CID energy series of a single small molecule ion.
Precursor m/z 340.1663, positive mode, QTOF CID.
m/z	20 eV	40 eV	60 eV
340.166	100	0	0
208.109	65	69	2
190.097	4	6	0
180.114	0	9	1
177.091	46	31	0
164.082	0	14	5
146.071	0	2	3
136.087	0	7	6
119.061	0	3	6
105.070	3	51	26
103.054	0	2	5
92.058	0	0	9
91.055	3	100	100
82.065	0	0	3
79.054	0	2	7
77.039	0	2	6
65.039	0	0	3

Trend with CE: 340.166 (C19H22N3O3+) dominant early, 91.055 (C7H7+) dominant late.
1. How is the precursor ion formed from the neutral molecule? [M+H]+
2. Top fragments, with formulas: 208.109 C10H14N3O2+; 164.082 C8H10N3O+; 105.070 C8H9+; 91.055 C7H7+
3. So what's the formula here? C19H21N3O3
4. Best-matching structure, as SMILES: O=C(CCc1ccccc1)Nc1cc(-c2ccoc2C)nn1CCO
